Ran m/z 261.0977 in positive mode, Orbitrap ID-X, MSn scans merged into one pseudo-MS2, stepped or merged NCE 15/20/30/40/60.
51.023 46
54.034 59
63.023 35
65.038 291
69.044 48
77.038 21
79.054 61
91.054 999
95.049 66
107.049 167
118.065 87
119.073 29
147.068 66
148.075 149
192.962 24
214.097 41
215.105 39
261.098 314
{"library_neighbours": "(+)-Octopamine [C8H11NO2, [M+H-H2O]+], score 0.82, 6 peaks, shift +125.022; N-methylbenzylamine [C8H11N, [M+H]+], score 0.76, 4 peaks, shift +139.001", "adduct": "[M+H]+", "formula": "C12H12N4O3", "diagnostic_ions": "91.054 = benzyl/tropylium; 77.038 = phenyl", "groups": "amide, nitro, benzene ring, imidazole", "smiles": "C(=O)(Cn1ccnc1[N+](=O)[O-])NCc1ccccc1", "name": "Benznidazole"}
